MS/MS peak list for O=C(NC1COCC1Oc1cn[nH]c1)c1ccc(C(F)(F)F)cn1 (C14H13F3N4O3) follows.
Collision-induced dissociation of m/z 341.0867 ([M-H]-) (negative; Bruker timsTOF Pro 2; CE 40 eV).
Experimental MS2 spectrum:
strong (>30%): 146.022 [C6H3F3N-] 82.018 [C3H2N2O-]
medium (5-30%): 194.057 [C8H8N3O3-] 183.037 [C8H5F2N2O-] 171.018 [C7H2F3N2-] 139.050 [C6H7N2O2-] 126.016 [C6H2F2N-] 83.025 [C3H3N2O-]
Collision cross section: 173.0
